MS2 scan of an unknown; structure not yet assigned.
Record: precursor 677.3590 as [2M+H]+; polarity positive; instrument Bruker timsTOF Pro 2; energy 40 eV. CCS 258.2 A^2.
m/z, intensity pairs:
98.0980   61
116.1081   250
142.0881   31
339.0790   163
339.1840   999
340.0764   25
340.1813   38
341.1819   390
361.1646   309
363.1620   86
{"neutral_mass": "338.1761", "formula": "C18H27ClN2O2", "rdbe": "6", "groups": "alcohol; urea; benzene ring; pyrrolidine; aryl chloride", "smiles": "C(C)(C)(CNC(=O)N1CCC(C(C)O)C1)Cc1cccc(Cl)c1", "name": "N-[3-(3-chlorophenyl)-2,2-dimethylpropyl]-3-(1-hydroxyethyl)pyrrolidine-1-carboxamide"}
